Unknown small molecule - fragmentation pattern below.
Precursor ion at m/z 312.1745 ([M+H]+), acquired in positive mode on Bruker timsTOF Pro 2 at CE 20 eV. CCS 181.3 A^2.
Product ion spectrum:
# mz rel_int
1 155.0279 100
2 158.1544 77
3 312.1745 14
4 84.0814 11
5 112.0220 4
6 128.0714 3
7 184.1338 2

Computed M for [M+H]+: 312.1745 - 1.0073 = 311.1672
There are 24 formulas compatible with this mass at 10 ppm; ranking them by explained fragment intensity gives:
C15H25N3O2S +1.5 ppm, 100%
C14H27ClFNO3 +2.8 ppm, 96%
C12H23F2N3O4 +5.0 ppm, 47%
C17H26ClNO2 +6.5 ppm, 47%
Under C15H25N3O2S, m/z 112.0220 reads as C5H6NS+; under C14H27ClFNO3 it has no valid formula.
The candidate C15H25N3O2S wins on explained fragment intensity; error +1.5 ppm, RDBE 5.
Fragments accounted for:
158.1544 C9H20NO+, loss of C6H6N2OS
155.0279 C6H7N2OS+, loss of C9H19NO
112.0220 C5H6NS+, loss of C10H20N2O2
84.0814 C5H10N+, loss of C10H16N2O2S; tetrahydropyridinium (piperidine type)
Final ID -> CC(C)COC1CCN(C(=O)NCCc2nccs2)CC1 | C15H25N3O2S
